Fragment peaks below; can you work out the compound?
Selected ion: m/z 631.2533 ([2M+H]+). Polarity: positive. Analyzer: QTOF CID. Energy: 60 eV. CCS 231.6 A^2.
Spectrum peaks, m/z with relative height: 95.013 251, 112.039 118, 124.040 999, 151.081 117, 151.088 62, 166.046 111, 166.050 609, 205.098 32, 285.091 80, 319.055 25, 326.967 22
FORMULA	C16H17N3O4
SMILES	CNC(=O)c1cccc(NC(=O)CCNC(=O)c2ccco2)c1
